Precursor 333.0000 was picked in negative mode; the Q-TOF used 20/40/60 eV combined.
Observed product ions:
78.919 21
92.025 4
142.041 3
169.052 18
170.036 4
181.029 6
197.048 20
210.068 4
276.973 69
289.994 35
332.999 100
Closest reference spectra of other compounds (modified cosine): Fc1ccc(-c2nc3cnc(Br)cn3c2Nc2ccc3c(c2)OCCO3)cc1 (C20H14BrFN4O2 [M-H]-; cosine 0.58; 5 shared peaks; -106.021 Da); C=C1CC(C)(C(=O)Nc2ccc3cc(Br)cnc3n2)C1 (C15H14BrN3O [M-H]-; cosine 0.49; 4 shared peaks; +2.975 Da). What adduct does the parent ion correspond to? [M-H]-. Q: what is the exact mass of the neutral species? 334.0065. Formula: C13H11BrN4O2. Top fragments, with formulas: 289.994 C12H9BrN3O-, 276.973 C10H6BrN4O-, 210.068 C12H8N3O-, 197.048 C10H5N4O-, 169.052 C9H5N4-, 92.025 C4H2N3-, 78.919 Br-. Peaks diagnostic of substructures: 78.919 = bromide. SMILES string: CC1Oc2ccc(Nc3ncncc3Br)cc2NC1=O.
